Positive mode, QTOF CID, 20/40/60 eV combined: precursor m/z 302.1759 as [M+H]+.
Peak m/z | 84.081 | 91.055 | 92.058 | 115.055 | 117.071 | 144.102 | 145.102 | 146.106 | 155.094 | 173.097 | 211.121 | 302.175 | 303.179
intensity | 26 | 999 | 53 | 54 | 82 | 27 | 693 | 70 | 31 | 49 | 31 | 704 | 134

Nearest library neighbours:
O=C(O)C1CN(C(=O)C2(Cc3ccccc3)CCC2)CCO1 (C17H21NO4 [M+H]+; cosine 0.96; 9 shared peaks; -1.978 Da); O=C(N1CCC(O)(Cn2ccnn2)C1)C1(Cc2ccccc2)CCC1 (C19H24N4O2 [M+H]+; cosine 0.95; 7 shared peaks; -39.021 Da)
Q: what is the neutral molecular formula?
C18H23NO3
Peak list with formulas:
211.121 C11H17NO3+; 173.097 C12H13O+; 155.094 C8H13NO2+; 145.102 C11H13+; 117.071 C9H9+; 115.055 C9H7+; 91.055 C7H7+
Q: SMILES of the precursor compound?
CC1(C(=O)O)CCN(C(=O)C2(Cc3ccccc3)CCC2)C1
